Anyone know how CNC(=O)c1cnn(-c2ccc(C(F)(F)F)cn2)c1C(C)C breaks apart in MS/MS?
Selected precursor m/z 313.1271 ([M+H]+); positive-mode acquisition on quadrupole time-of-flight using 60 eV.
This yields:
strong (>30%): 146.022 [C6H3F3N+]
medium (5-30%): 126.016 117.058 238.060 [C11H7F3N3+] 185.044 173.032
weak (<5%): 213.063 214.063 160.037 187.049 240.075 [C11H9F3N3+] 75.004
